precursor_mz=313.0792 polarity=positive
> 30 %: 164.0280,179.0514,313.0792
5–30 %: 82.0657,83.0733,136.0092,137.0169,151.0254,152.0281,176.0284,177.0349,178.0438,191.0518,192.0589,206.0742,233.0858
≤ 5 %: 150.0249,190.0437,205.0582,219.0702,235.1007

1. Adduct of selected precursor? [M+H]+
2. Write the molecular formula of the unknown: C12H16N4O2S2
3. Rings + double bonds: 7
4. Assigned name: 1-methanesulfonyl-4-{thieno[2,3-d]pyrimidin-4-yl}-1,4-diazepane
5. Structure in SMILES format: CS(=O)(=O)N1CCCN(c2ncnc3sccc23)CC1
6. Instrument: Bruker timsTOF Pro 2
7. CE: 40 eV
8. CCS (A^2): 161.2
